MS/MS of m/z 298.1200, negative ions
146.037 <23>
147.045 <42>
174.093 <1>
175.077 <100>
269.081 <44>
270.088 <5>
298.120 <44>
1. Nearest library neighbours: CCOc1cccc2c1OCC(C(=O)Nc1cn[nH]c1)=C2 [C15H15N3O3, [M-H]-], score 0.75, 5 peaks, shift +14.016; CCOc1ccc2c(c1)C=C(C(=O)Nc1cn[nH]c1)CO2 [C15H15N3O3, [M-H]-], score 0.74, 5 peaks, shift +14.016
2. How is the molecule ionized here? [M-H]-
3. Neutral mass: 299.1270
4. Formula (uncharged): C16H17N3O3
5. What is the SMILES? CCOc1cccc2c1OCC(C(=O)Nc1cnn(C)c1)=C2
6. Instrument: Bruker timsTOF Pro 2
7. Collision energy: 20 eV
8. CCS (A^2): 188.2
